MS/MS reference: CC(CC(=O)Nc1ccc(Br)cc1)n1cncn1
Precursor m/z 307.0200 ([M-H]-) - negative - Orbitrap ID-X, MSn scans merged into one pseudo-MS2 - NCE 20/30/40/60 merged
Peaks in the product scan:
DOMINANT, > 30 % at m/z 68.025 [C2H2N3-] 307.019 [C12H12BrN4O-].
INTERMEDIATE, 5–30 % at m/z 78.919 [Br-] 237.987 [C10H9BrNO-].
